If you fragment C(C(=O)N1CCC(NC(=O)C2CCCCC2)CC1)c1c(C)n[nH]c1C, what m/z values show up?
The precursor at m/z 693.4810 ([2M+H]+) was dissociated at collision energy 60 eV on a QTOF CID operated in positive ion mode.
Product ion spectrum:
Small peaks, below 5%: [84.083 [C5H10N+]]
Mid-size peaks, 5-30%: [83.087 [C6H11+], 109.077 [C6H9N2+], 137.072 [C7H9N2O+], 211.181 [C12H23N2O+], 220.146 [C12H18N3O+]]
Big peaks, above 30% of base peak: [237.172 [C12H21N4O+], 347.245 [C19H31N4O2+]]
CCS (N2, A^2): 272.3
